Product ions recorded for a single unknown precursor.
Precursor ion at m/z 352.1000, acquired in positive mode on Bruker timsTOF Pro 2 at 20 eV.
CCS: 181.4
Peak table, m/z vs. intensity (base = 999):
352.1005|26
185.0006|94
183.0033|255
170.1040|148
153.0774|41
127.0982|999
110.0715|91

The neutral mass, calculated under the [M+H]+ assumption, is 352.1000 - 1.0073 = 351.0927 Da.
Accurate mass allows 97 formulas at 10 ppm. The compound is C15H18ClN5OS (+1.9 ppm, 9 rings plus double bonds).
Interpretation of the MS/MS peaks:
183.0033 C9H8ClS+, loss of C6H11N5O
170.1040 C6H12N5O+, loss of C9H7ClS
153.0774 C6H9N4O+, loss of C9H10ClNS
127.0982 C5H11N4+, loss of C10H8ClNOS
110.0715 C5H8N3+, loss of C10H11ClN2OS
Cleavage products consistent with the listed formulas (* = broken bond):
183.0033 *C1CCSc2ccc(Cl)cc21
170.1040 *NC(=O)NCc1n[nH]c(CC)n1
153.0774 *C(=O)NCc1n[nH]c(CC)n1
127.0982 *NCc1n[nH]c(CC)n1
Structure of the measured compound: 1-(6-chloro-3,4-dihydro-2H-1-benzothiopyran-4-yl)-3-[(5-ethyl-1H-1,2,4-triazol-3-yl)methyl]urea, C15H18ClN5OS, CCc1nc(CNC(=O)NC2CCSc3ccc(Cl)cc32)n[nH]1.
